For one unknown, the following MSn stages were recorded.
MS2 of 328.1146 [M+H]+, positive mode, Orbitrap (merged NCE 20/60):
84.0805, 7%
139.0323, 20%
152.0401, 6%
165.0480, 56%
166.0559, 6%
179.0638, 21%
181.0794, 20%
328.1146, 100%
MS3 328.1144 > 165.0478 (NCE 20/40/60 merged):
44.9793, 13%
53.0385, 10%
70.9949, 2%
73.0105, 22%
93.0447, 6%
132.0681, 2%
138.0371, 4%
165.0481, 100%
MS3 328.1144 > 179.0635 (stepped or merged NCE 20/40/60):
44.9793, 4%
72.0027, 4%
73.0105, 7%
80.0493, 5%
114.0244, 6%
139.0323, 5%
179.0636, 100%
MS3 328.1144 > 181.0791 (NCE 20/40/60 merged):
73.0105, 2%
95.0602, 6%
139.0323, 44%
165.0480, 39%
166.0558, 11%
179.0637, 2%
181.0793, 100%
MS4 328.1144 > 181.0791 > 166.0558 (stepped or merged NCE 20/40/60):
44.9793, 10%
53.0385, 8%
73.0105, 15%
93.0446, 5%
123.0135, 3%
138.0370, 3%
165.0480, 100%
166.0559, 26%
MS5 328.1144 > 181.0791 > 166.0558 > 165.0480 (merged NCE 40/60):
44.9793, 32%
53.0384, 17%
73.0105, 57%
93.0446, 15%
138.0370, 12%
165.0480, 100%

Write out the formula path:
C14H22N3O2S2+ -(C6H13NO2S)-> C8H9N2S+
C14H22N3O2S2+ -(C5H11NO2S)-> C9H11N2S+
C14H22N3O2S2+ -(C5H9NO2S)-> C9H13N2S+ -(CH3)-> C8H10N2S+ -(H)-> C8H9N2S+
Formula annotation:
C14H21N3O2S2
Propose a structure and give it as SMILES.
Cc1cn2c(S(=O)(=O)N3CCCCC3)c(C(C)C)nc2s1
Name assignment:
1-{[2-METHYL-6-(PROPAN-2-YL)IMIDAZO[2,1-B][1,3]THIAZOL-5-YL]SULFONYL}PIPERIDINE
